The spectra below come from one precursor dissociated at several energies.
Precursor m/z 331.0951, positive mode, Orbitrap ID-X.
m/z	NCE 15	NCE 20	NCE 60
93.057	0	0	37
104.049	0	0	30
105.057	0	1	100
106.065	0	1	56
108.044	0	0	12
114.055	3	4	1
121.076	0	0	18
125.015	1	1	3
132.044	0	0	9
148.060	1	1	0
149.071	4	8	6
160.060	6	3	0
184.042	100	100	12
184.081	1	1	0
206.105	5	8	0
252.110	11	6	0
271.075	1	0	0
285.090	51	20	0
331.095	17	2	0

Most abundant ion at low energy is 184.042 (C8H10NO2S+); at high energy it is 105.057 (C7H7N+).
- Anyone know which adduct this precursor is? [M+H]+
- Best-fit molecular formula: C13H18N2O6S
- 2D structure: COC(C)(C(=O)O)C(=O)NCc1ccccc1NS(C)(=O)=O
